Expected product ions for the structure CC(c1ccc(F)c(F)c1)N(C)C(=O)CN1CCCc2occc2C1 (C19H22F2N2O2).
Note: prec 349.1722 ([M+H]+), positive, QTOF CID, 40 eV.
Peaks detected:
91.0547 10 C7H7+
107.0496 10 C7H7O+
121.0653 22 C8H9O+
122.0971 73
141.0516 100 C8H7F2+
150.0921 67
181.1344 12
321.1778 12 C18H23F2N2O+
Ion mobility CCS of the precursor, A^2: 182.8
